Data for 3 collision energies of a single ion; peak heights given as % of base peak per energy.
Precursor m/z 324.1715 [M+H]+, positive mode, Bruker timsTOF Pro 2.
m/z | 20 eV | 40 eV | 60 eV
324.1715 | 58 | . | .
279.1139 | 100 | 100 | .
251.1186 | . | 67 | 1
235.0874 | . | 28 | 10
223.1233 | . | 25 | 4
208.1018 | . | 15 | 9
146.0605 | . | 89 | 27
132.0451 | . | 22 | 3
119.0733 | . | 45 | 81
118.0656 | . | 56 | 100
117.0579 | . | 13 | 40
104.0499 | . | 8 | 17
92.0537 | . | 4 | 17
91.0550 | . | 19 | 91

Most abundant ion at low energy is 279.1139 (C17H15N2O2+); at high energy it is 118.0656 (C8H8N+).
1. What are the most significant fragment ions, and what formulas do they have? 279.1139 C17H15N2O2+; 251.1186 C16H15N2O+; 235.0874 C15H11N2O+; 223.1233 C15H15N2+; 208.1018 C14H12N2+; 146.0605 C9H8NO+; 132.0451 C8H6NO+; 119.0733 C8H9N+
2. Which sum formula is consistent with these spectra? C19H21N3O2
3. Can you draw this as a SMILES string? CCNC(=O)c1ccc(C)c(NC(=O)c2ccnc(C3CC3)c2)c1
